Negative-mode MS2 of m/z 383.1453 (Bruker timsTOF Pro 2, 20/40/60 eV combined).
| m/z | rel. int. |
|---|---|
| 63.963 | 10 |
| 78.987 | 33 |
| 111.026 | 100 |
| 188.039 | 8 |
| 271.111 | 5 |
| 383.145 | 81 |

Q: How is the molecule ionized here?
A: [M-H]-
Q: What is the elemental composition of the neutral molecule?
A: C18H25FN2O4S
Q: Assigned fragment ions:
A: 111.026 C6H4FO-; 78.987 CH3O2S-; 63.963 O2S-
Q: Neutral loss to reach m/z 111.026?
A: C12H20N2O3S
Q: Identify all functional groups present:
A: sulfone, urea, benzene ring, piperidine, aryl fluoride
Q: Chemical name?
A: 4-(4-fluorophenoxy)-N-{[1-(methanesulfonylmethyl)cyclopropyl]methyl}piperidine-1-carboxamide
Q: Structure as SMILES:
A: CS(=O)(=O)CC1(CNC(=O)N2CCC(Oc3ccc(F)cc3)CC2)CC1
